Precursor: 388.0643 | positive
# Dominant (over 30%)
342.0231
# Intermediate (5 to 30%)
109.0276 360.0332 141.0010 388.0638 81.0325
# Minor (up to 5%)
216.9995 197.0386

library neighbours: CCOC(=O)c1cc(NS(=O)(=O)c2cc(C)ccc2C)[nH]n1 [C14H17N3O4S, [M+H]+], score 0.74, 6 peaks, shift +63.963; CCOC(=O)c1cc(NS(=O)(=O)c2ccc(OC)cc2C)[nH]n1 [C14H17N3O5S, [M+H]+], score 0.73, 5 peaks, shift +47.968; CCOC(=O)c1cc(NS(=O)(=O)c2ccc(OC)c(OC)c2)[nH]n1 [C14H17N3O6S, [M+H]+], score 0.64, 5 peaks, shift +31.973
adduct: [M+H]+
neutral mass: 387.0559
formula: C14H17N3O6S2
fragments: 360.0332 C12H14N3O6S2+, 342.0231 C12H12N3O5S2+, 216.9995 C8H9O3S2+, 141.0010 C6H5O2S+
rdbe: 8
name: ethyl 5-[4-(ethanesulfonyl)benzenesulfonamido]-1H-pyrazole-3-carboxylate
smiles: CCOC(=O)c1cc(NS(=O)(=O)c2ccc(S(=O)(=O)CC)cc2)[nH]n1
instrument: Bruker timsTOF Pro 2
collision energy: stepped 20/40/60 eV
ccs: 197.6
